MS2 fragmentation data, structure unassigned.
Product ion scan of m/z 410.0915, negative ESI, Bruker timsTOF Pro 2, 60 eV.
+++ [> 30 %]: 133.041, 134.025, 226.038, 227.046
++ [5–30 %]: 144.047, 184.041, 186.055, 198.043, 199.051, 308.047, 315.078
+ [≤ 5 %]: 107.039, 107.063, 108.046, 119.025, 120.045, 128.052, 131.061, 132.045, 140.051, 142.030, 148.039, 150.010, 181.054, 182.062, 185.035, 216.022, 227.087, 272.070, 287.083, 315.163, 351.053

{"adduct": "[M-H]-", "neutral_mass": "411.0986", "precursor_ion": "C21H17ClN3O4-", "fragments": "315.078 C19H11N2O3-, 227.046 C12H7N2O3-, 199.051 C11H7N2O2-, 134.025 C7H4NO2-, 133.041 C7H5N2O-", "formula": "C21H18ClN3O4", "rdbe": "14", "groups": "amide, benzene ring, pyridine, aryl chloride", "smiles": "NC(=O)COc1cccc(NC(=O)c2ccc(=O)n(Cc3ccccc3Cl)c2)c1"}
